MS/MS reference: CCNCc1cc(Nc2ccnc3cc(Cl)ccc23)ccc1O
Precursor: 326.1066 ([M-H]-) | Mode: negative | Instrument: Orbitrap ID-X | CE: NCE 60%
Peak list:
246.0789 : 100 | 245.0710 : 84 | 281.0482 : 72
